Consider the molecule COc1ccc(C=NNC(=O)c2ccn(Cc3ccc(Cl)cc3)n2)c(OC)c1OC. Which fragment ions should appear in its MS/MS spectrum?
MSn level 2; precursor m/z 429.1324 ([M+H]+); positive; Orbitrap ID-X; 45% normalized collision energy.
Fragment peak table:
125.015; 100 C7H6Cl+
152.047; 7
167.070; 7 C9H11O3+
179.058; 11
184.063; 5
219.032; 32 C11H8ClN2O+
237.043; 16
279.080; 10
